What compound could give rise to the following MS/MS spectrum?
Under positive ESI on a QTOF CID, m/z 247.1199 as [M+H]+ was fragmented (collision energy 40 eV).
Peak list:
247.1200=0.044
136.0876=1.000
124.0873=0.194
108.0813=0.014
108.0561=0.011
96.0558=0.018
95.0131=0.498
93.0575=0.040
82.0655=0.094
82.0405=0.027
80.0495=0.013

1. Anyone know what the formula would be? C12H14N4O2
2. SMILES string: O=C(NCc1nnc2n1CCCC2)c1ccco1
